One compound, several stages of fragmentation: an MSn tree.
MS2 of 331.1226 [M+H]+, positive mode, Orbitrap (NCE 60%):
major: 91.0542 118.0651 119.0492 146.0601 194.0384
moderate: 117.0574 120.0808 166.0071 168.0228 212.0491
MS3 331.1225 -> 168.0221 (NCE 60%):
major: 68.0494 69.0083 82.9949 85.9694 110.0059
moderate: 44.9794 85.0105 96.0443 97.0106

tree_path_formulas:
C16H19N4O2S+ -(C10H13NO)-> C6H6N3OS+
Question: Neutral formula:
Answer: C16H18N4O2S
Question: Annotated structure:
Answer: C1COCCC1c1nnc(NC(=O)N2Cc3ccccc3C2)s1
